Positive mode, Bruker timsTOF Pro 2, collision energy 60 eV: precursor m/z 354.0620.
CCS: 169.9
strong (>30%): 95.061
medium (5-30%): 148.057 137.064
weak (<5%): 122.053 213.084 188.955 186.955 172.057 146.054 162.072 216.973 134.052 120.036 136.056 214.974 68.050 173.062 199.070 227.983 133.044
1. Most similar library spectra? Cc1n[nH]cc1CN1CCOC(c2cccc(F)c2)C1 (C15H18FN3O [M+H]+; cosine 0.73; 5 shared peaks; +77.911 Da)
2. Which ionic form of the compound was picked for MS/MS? [M+H]+
3. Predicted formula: C15H17BrFN3O
4. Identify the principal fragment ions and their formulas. 148.057 C9H7FN+, 122.053 C8H7F+, 95.061 C5H7N2+
5. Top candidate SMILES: Cc1cc(CN2CCOC(c3ccc(F)c(Br)c3)C2)n[nH]1
